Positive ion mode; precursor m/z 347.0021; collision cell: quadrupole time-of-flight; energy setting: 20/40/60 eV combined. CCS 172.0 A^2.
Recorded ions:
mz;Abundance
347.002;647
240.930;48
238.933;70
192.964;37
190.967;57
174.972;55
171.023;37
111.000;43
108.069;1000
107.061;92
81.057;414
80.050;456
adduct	[M+H]+
candidate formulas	C13H12Cl2N2O3S (+0.7 ppm), C19H6O5S (+3.6 ppm), C14H13Cl2O4P (+5.7 ppm), C12H9ClFN2O5P (+7.7 ppm); 139 CHNOPSFCl formulas within 10 ppm
formula	C13H12Cl2N2O3S
fragments	238.933 C7H5Cl2O3S+, 174.972 C7H5Cl2O+, 108.069 C6H8N2+, 107.061 C6H7N2+, 80.050 C5H6N+
groups	methoxy, sulfonamide, benzene ring, pyridine, aryl chloride
smiles	COc1cc(Cl)c(S(=O)(=O)Nc2cccc(C)n2)cc1Cl
